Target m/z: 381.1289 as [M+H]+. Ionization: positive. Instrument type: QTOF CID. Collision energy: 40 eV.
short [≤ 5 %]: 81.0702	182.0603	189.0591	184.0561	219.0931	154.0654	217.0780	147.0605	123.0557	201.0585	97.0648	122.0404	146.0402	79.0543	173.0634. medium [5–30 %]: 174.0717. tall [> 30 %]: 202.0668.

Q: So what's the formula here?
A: C18H21FN2O4S
Q: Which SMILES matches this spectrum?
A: O=S(=O)(CCC1CCCO1)NCc1ccc(Oc2cccc(F)c2)nc1
